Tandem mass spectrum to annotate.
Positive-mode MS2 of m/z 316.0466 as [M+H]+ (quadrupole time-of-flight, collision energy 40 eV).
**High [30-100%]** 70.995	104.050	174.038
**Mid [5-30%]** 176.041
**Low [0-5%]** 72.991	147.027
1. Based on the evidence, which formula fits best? C16H13NO2S2
2. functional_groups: sulfone; benzene ring; thiazole
3. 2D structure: O=S(=O)(Cc1csc(-c2ccccc2)n1)c1ccccc1
